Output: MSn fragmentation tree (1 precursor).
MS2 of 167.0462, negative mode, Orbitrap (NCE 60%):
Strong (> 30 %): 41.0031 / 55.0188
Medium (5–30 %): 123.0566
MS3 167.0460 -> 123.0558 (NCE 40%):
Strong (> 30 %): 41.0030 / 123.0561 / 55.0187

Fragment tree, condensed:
C7H7N2O3- -(CO2)-> C6H7N2O-
Q: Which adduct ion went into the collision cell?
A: [M-H]-
Q: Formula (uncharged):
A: C7H8N2O3
Q: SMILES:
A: Cc1n[nH]c(=O)c(C(=O)O)c1C
